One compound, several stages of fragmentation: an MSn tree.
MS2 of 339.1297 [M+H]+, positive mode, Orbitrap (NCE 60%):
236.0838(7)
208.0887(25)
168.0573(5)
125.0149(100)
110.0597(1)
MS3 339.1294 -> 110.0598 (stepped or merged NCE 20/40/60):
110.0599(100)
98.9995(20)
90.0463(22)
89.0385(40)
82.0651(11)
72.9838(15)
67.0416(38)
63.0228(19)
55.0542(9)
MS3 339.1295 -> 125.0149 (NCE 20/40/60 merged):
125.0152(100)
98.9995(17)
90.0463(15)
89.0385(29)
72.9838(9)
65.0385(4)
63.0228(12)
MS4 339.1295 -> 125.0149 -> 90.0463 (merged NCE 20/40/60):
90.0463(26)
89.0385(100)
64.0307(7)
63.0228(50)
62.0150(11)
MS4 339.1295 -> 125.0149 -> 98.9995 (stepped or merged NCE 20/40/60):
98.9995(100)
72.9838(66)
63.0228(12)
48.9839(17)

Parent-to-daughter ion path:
C17H24ClN2OS+ -(C11H16ClNS)-> C6H8NO+
C17H24ClN2OS+ -(C10H18N2OS)-> C7H6Cl+ -(Cl)-> C7H6+
C17H24ClN2OS+ -(C10H18N2OS)-> C7H6Cl+ -(C2H2)-> C5H4Cl+
formula: C17H23ClN2OS
smiles: O=C(C1CCCN(Cc2ccccc2Cl)C1)N1CCSCC1
name: 4-{1-[(2-chlorophenyl)methyl]piperidine-3-carbonyl}thiomorpholine
